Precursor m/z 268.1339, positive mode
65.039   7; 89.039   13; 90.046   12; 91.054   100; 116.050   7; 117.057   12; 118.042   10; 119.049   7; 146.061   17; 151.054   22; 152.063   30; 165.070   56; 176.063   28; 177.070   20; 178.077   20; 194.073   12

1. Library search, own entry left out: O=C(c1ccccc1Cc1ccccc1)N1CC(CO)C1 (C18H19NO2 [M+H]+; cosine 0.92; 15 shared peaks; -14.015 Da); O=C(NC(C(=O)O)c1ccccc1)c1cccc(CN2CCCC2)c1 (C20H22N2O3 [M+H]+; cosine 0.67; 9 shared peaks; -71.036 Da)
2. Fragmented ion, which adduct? [M+H]+
3. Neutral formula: C17H17NO2
4. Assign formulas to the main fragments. 178.077 C14H10+; 177.070 C14H9+; 176.063 C14H8+; 165.070 C13H9+; 91.054 C7H7+
5. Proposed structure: O=C(c1ccccc1Cc1ccccc1)N1CC(O)C1
6. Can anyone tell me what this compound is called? 1-(2-benzylbenzoyl)azetidin-3-ol
7. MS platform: Bruker timsTOF Pro 2
8. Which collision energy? 60 eV
9. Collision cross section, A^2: 159.3
